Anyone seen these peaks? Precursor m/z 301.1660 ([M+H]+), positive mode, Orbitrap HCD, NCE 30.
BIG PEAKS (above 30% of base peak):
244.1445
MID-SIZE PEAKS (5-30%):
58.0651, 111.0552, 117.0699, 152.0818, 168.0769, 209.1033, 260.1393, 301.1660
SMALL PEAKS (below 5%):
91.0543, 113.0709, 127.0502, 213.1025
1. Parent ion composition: C16H21N4O2+
2. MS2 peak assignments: 260.1393 C14H18N3O2+; 244.1445 C14H18N3O+; 152.0818 C7H10N3O+; 111.0552 C5H7N2O+; 58.0651 C3H8N+
3. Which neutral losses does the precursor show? C2H3N (acetonitrile) to 260.1393
4. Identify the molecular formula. C16H20N4O2
5. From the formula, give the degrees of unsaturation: 9
6. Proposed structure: Cc1nonc1C(=O)N1CCN(C)C(Cc2ccccc2)C1
